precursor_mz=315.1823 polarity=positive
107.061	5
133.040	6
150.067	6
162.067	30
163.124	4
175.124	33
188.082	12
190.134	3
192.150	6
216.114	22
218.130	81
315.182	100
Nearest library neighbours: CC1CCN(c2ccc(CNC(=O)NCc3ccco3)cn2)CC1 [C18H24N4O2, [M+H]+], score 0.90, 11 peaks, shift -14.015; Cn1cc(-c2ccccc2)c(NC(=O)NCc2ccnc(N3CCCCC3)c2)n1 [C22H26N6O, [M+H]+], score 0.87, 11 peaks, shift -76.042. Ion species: [M+H]+. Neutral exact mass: 314.1743. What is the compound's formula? C17H22N4O2. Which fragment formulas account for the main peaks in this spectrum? 218.130 C12H16N3O+; 216.114 C12H14N3O+; 192.150 C11H18N3+; 188.082 C10H10N3O+; 175.124 C11H15N2+; 162.067 C8H8N3O+; 150.067 C7H8N3O+; 133.040 C7H5N2O+. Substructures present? urea; pyridine; piperidine; furan. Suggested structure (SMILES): o1cccc1CNC(=O)NCc1ccc(N2CCCCC2)nc1. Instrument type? Bruker timsTOF Pro 2. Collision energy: 20/40/60 eV combined. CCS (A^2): 182.2.
